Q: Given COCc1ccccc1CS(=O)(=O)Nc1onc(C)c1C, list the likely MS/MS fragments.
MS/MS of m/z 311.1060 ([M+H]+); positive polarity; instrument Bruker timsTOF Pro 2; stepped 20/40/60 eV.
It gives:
77.039:7 79.055:8 79.060:4 91.055:45 103.056:12 105.071:57 115.053:5 116.062:8 118.066:15 120.084:4 127.055:5 129.071:9 130.066:8 131.087:100 144.080:6 146.098:11 170.098:5 174.094:6 215.118:16 215.134:4
CCS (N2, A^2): 240.1
